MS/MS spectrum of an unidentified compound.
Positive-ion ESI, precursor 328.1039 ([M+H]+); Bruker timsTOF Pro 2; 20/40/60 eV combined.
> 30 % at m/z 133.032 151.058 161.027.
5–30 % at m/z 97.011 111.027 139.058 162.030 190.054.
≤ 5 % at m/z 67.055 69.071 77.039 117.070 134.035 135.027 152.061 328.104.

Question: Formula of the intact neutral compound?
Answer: C15H21NO3S2
Question: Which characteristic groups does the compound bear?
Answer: amide, thiophene
Question: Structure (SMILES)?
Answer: CC1(C)CN(C(=O)CC2CCS(=O)(=O)C2)C1c1cccs1
